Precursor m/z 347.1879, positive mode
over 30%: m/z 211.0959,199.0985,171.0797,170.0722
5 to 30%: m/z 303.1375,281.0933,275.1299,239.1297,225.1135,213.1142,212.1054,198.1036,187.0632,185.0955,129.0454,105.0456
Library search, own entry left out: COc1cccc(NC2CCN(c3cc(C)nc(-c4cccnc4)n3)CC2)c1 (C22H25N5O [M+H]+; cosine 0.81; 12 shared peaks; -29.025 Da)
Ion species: [M+H]+
Proposed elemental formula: C21H22N4O
Which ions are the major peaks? 199.0985 C11H11N4+, 170.0722 C10H8N3+, 105.0456 C6H5N2+
In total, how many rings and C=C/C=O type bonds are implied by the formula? 13
Structure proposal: COc1ccc(C2CCN(c3cc(C)nc(-c4ccncc4)n3)C2)cc1
MS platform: Bruker timsTOF Pro 2
Energy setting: 60 eV
CCS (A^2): 194.3
